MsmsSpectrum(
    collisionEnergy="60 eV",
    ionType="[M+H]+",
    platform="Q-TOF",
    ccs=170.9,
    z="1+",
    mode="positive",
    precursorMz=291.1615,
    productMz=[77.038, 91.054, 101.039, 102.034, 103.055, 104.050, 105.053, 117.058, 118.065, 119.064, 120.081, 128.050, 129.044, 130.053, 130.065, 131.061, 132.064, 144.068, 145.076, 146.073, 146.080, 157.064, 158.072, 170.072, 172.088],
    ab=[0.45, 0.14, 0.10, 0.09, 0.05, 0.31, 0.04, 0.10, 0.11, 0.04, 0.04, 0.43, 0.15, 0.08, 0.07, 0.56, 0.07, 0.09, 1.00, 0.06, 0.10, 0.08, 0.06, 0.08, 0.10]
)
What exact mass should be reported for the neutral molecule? 290.1531
Substructure-indicative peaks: 77.038 = phenyl
Molecular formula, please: C18H18N4
Which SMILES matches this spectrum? c1ccc(N2CCN(c3ncnc4ccccc34)CC2)cc1
